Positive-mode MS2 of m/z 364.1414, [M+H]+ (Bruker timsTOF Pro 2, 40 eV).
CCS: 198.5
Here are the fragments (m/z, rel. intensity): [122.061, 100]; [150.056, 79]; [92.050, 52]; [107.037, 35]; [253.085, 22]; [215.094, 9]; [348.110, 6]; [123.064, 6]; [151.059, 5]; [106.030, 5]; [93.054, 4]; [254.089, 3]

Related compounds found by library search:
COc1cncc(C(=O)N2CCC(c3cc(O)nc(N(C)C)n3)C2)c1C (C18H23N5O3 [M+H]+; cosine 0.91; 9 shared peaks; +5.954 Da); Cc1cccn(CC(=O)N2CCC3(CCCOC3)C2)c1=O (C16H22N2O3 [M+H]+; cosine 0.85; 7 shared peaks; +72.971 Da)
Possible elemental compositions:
C9H24ClFN7O3P (-2.6 ppm), C19H17N5O3 (+2.7 ppm), C14H23F2N5S2 (-6.0 ppm); 86 CHNOPSFCl formulas within 10 ppm
Neutral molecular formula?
C19H17N5O3
Label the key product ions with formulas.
348.110 C18H14N5O3+, 215.094 C11H11N4O+, 122.061 C7H8NO+, 106.030 C6H4NO+, 92.050 C6H6N+
RDBE:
14
Contained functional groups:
methoxy; benzene ring; pyridine; imidazole
Any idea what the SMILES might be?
COc1cncc(-c2nc(-c3cccc(-n4c(C)c[nH]c4=O)c3)no2)c1C
